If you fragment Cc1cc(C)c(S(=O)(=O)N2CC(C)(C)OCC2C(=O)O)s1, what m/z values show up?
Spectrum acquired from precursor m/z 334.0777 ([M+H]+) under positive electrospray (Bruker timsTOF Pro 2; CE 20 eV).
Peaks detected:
86.096: 9%; 96.081: 9%; 112.077: 5%; 113.083: 7%; 114.092: 75%
127.022: 7%; 128.071: 15%; 142.087: 19%; 158.082: 25%; 158.994: 51%
159.090: 100%; 174.989: 84%; 176.985: 10%; 288.073: 33%; 334.079: 35%
Collision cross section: 164.1
